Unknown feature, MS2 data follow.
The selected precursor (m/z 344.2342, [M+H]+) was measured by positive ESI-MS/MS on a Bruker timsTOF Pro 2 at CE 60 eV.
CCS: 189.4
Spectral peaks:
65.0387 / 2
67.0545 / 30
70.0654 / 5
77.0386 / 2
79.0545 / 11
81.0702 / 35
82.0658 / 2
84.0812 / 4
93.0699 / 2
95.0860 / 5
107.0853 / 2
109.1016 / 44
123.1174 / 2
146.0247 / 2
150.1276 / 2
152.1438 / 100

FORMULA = C20H29N3O2
SMILES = CN(C)C(=O)c1cccc(NC(=O)CN2CCC3(CCCCC3)C2)c1
